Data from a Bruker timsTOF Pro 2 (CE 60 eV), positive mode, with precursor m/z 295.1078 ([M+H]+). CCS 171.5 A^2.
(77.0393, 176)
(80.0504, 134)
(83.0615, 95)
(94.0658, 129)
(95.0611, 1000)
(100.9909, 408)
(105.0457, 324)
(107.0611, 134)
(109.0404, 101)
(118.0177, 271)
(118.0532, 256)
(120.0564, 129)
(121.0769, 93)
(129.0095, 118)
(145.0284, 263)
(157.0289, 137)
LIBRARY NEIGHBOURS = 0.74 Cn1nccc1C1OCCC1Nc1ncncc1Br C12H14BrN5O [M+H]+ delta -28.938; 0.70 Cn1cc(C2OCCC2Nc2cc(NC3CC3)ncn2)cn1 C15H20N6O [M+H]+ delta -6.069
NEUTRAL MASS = 294.0996
FORMULA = C12H15ClN6O
PRECURSOR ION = C12H16ClN6O+
GROUPS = pyrazole; pyrimidine; aryl chloride
SMILES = Cn1cc(C2OCCC2Nc2ncnc(N)c2Cl)cn1
